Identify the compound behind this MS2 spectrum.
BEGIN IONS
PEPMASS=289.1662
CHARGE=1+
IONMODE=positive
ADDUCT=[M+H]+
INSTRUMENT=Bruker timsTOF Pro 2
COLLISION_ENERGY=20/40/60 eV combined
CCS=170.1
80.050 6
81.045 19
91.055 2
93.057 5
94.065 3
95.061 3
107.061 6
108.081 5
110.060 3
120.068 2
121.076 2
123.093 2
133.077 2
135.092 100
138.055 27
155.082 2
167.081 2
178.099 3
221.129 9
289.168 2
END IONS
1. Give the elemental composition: C15H20N4O2
2. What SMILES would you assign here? CC(C)c1cc(C(=O)N2CCCCC2c2cn[nH]c2)no1
